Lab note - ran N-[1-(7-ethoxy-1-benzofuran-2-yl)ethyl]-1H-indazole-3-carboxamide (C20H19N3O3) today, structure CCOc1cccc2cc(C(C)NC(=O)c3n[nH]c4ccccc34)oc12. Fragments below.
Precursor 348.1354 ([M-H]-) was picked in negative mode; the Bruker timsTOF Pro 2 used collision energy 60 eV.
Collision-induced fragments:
# Low
90.035,132.022,134.037,142.041 [C8H4N3-]
# Mid
88.031 [C7H4-],116.027,133.029 [C8H5O2-],135.045 [C8H7O2-],158.061 [C10H8NO-],175.064 [C10H9NO2-],176.072 [C10H10NO2-],198.067
# High
117.047 [C7H5N2-],160.040,174.056 [C10H8NO2-]
CCS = 187.4
